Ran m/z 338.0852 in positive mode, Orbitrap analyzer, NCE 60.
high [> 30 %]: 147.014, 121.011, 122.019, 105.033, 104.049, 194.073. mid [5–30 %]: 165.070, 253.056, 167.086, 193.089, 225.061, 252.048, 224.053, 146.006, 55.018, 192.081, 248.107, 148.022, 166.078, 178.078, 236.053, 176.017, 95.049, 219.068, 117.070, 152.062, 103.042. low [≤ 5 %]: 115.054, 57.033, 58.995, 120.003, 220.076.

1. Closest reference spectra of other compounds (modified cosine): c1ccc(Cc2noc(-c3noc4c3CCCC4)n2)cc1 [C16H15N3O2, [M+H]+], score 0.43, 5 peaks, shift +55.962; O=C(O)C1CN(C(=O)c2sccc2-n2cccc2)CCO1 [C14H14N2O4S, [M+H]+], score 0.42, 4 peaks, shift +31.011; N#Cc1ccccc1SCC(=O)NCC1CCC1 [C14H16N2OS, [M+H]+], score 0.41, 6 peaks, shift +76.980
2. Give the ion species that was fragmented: [M+H]+
3. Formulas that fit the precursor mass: C11H17ClFN5O2S (+1.1 ppm), C19H15NO3S (+2.0 ppm), C9H16FN7O2S2 (-3.5 ppm); 41 CHNOPSFCl formulas within 5 ppm
4. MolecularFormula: C19H15NO3S
5. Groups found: lactone, thioether, benzene ring
6. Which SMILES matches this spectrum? O=C1OCCC1Sc1nc(-c2ccccc2)c(-c2ccccc2)o1
7. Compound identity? 3-[(4,5-diphenyl-1,3-oxazol-2-yl)sulfanyl]dihydro-2(3H)-furanone
